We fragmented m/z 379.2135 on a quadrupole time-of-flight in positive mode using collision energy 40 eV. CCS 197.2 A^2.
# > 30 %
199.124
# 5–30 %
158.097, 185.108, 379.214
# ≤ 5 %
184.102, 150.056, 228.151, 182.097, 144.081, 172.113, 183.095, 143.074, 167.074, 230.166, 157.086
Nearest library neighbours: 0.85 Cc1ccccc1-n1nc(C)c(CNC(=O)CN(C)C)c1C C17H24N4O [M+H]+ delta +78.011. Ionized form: [M+H]+. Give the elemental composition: C22H26N4O2. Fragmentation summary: 199.124 C13H15N2+, 185.108 C12H13N2+, 184.102 C12H12N2+, 150.056 C8H8NO2+. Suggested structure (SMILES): Cc1ccccc1-n1nc(C)c(CN(C)C(=O)c2onc3c2CCCC3)c1C.
